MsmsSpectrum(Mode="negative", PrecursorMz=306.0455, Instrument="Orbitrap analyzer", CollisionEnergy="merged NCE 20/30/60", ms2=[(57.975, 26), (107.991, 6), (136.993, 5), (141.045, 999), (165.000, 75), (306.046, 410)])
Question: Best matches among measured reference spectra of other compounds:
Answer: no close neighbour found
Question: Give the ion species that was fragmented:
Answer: [M-H]-
Question: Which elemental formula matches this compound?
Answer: C15H9N5OS
Question: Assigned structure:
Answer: c1coc(-c2nnc3sc(-c4c[nH]c5ccccc45)nn23)c1
